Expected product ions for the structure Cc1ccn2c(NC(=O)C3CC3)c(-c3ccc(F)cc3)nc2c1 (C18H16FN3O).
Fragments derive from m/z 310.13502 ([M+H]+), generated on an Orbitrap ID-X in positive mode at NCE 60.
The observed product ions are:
mz	Relative intensity	assignment
41.03850	95	C3H5+
69.03324	999	C4H5O+
93.05707	382
110.05988	165
134.03990	134
215.09797	387
241.10108	150
